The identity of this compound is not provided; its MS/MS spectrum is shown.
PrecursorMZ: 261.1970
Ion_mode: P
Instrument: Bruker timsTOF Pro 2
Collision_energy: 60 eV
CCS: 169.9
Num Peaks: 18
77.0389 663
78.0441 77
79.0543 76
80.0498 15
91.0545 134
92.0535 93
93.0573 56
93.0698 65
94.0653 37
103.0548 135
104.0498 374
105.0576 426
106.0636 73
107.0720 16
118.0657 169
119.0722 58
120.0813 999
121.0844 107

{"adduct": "[M+H]+", "neutral_mass": "260.1889", "precursor_ion": "C16H25N2O+", "fragments": "120.0813 C8H10N+; 105.0576 C7H7N+; 77.0389 C6H5+", "diagnostic_ions": "77.0389 = phenyl", "formula": "C16H24N2O", "rdbe": "6", "groups": "amide, aniline nitrogen, benzene ring", "smiles": "CN(CC(=O)NC1CCCCCC1)c1ccccc1"}
